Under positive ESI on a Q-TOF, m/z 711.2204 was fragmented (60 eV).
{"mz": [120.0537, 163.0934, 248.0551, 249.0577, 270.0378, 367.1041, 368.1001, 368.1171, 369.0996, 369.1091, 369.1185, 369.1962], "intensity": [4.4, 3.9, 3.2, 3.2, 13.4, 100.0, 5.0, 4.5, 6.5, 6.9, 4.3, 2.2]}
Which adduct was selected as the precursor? [2M+Na]+. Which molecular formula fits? C16H17ClN6O. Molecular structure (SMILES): CCc1nncn1CCNC(=O)c1cc(-c2ccccc2Cl)[nH]n1.
